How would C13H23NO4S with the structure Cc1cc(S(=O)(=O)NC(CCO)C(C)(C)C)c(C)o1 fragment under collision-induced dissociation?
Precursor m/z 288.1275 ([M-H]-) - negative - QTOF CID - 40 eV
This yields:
95.0506;1.00 C6H7O- / 128.1088;0.95 C7H14NO- / 130.1241;0.79 C7H16NO- / 64.9700;0.64 HO2S- / 79.9804;0.55 H2NO2S- /
159.0118;0.47 C6H7O3S- / 176.0739;0.34 / 174.0222;0.31 / 146.0656;0.25 C6H12NOS- / 105.9945;0.21 /
79.9587;0.14 O3S- / 111.0805;0.14 C7H11O-
Ion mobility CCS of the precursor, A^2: 166.1
